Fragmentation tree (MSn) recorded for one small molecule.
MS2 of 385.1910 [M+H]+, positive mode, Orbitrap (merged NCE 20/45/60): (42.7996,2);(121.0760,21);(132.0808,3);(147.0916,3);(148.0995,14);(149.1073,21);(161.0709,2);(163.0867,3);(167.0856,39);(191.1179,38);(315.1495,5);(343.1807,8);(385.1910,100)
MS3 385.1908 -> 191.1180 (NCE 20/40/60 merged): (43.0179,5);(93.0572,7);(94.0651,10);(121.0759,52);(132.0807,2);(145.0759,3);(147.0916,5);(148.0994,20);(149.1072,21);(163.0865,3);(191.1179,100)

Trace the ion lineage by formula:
C25H25N2O2+ -(C14H10O)-> C11H15N2O+
Question: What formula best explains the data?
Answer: C25H24N2O2
Question: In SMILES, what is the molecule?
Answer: CC(=O)N1CCCc2cc(NC(=O)Cc3ccc(-c4ccccc4)cc3)ccc21
